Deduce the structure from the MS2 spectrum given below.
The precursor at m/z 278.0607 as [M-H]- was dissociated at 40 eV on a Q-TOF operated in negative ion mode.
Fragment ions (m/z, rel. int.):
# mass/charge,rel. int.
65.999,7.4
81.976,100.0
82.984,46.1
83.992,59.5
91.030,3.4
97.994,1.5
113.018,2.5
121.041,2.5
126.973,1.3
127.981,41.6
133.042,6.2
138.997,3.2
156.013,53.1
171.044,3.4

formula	C12H13N3O3S
name	ethyl 2-{[(1H-pyrrol-2-yl)formamido]methyl}-1,3-thiazole-4-carboxylate
smiles	CCOC(=O)c1csc(CNC(=O)c2ccc[nH]2)n1
